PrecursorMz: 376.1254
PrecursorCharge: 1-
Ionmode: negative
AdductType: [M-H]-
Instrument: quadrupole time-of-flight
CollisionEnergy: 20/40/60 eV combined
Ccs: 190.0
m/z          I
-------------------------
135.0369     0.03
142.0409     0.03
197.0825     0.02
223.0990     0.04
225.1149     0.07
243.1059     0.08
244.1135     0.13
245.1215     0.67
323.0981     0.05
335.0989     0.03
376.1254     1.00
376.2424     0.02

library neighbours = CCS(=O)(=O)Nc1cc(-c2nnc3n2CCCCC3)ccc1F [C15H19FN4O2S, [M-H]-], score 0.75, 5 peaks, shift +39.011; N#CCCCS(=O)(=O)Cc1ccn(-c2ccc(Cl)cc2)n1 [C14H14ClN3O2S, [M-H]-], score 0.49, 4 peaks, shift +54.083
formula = C17H20FN5O2S
precursor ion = C17H19FN5O2S-
fragments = 335.0989 C15H16FN4O2S-, 323.0981 C14H16FN4O2S-, 245.1215 C13H14FN4-, 243.1059 C13H12FN4-, 225.1149 C13H13N4-, 223.0990 C13H11N4-
smiles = N#CCCCS(=O)(=O)Nc1ccc(F)c(-c2nnc3n2CCCCC3)c1
